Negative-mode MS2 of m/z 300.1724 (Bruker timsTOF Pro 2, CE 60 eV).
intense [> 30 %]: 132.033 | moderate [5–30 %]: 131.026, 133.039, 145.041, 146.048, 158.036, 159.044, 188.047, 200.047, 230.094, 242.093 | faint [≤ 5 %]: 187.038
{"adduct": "[M-H]-", "fragments": "230.094 C12H12N3O2-, 200.047 C10H6N3O2-, 145.041 C8H5N2O-, 132.033 C7H4N2O-, 131.026 C7H3N2O-", "formula": "C17H23N3O2", "rdbe": "8", "smiles": "CCCN(CC1CC1)C(=O)c1ccc2[nH]c(OCC)nc2c1"}
